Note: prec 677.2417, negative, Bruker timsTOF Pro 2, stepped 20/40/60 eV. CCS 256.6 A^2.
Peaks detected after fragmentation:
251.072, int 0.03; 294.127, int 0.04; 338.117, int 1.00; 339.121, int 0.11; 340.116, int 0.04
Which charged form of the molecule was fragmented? [2M-H]-. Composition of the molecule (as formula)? C17H22ClNO4. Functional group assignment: carboxylic acid; amide; benzene ring; aryl chloride. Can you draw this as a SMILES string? CC(C)C(NC(=O)C1CC(C)C(C(=O)O)O1)c1ccc(Cl)cc1.
